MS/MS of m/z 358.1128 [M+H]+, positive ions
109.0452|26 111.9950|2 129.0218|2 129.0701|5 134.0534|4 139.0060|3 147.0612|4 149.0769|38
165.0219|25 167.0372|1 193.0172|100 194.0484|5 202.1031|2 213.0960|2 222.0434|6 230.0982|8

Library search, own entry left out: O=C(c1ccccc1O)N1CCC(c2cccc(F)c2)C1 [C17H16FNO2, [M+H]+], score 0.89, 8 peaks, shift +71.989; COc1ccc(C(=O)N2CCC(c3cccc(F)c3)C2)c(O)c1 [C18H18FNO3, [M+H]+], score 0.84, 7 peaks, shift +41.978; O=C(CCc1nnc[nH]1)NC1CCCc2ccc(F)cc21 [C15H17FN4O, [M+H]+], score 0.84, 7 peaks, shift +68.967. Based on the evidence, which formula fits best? C19H17ClFN3O. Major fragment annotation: 222.0434 C10H9ClN3O+, 194.0484 C9H9ClN3+, 193.0172 C9H6ClN2O+, 165.0219 C8H6ClN2+, 149.0769 C10H10F+, 134.0534 C9H7F+, 129.0701 C10H9+, 109.0452 C7H6F+. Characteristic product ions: 109.0452 = fluorobenzyl. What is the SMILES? O=c1cc(CN2CCCC2c2ccc(F)cc2)nc2ccc(Cl)cn12. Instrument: Bruker timsTOF Pro 2. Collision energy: 40 eV. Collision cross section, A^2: 181.3.
